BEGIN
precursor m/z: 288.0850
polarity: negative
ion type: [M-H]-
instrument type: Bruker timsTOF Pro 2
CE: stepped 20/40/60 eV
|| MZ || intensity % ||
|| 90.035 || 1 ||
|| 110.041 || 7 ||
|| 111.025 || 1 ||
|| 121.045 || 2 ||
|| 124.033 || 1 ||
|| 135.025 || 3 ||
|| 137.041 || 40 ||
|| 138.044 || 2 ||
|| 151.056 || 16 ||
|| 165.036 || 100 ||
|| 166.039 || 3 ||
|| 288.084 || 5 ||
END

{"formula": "C16H13F2NO2", "smiles": "c1cc(F)cc(NC(=O)C2COc3ccc(F)cc3C2)c1"}
